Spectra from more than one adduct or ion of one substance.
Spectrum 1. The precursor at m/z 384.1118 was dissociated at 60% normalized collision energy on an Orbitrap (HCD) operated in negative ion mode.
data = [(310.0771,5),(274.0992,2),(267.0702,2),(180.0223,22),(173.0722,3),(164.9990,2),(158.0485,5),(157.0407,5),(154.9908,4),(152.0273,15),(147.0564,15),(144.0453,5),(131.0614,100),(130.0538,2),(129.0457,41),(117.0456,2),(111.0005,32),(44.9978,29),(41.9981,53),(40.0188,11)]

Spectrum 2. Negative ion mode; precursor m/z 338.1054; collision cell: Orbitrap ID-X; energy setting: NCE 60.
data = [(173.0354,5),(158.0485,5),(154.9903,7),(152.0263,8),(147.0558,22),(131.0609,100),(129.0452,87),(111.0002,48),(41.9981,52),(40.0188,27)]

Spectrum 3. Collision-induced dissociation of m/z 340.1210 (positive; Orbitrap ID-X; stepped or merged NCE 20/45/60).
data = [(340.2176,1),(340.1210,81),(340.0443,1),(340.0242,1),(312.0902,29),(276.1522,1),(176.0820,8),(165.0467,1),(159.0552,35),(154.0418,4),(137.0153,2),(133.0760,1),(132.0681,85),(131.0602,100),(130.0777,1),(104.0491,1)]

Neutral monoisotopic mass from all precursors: 339.1136 from 384.1118 as [M+HCOO]-; 339.1127 from 338.1054 as [M-H]-; 339.1137 from 340.1210 as [M+H]+.
{"formula": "C19H18ClN3O", "fragments": "from the [M+H]+ precursor, 312.0902 C17H15ClN3O+; 176.0820 C9H10N3O+; 159.0552 C9H7N2O+; 132.0681 C8H8N2+; 131.0602 C8H7N2+", "name": "N-[1-(4-chlorophenyl)cyclobutyl]-2-{1H-pyrrolo[2,3-b]pyridin-3-yl}acetamide", "smiles": "O=C(Cc1c[nH]c2ncccc12)NC1(c2ccc(Cl)cc2)CCC1"}
